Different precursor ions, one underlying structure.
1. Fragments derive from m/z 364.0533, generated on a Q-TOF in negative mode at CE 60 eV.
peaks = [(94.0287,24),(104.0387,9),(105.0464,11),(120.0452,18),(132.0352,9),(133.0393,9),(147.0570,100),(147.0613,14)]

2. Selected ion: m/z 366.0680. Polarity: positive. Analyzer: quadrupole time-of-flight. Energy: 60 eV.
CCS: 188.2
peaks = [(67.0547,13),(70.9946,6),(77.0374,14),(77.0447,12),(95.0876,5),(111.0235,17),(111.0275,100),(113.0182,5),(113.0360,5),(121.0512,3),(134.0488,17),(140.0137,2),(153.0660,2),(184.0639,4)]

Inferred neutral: 365.0606 from 364.0533 as [M-H]-; 365.0607 from 366.0680 as [M+H]+
Question: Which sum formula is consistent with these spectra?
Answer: C16H16ClN3O3S
Question: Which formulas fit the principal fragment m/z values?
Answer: from the [M-H]- precursor, 147.0570 C8H7N2O-, 133.0393 C7H5N2O-, 120.0452 C7H6NO-, 105.0464 C6H5N2-, 104.0387 C6H4N2-
Question: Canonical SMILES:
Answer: O=C(C)Nc1ccc(NC(=O)C(=O)NC(C)c2cccs2)cc1Cl
Question: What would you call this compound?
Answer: N'-(3-chloro-4-acetamidophenyl)-N-[1-(thiophen-2-yl)ethyl]ethanediamide
